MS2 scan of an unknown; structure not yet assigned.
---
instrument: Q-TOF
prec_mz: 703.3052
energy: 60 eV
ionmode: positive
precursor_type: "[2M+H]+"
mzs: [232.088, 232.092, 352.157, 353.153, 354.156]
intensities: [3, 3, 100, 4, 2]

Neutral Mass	351.1495
Precursor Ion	C38H37F2N10O2+
Formula	C19H18FN5O
Smiles	CCCc1nc(C(=O)N2CCc3cnccc32)nn1-c1ccccc1F
Name	1-(2-fluorophenyl)-5-propyl-3-{1H,2H,3H-pyrrolo[3,2-c]pyridine-1-carbonyl}-1H-1,2,4-triazole
